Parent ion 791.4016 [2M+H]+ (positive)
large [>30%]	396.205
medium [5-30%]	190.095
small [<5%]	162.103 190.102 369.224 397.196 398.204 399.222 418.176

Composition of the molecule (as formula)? C21H25N5O3
Elucidated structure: C1(=O)CCCN1c1cc(NC(=O)C2CCN(c3ncccn3)CC2)ccc1OC
Which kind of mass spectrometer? Bruker timsTOF Pro 2
Which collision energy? 40 eV
Collision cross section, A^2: 268.6
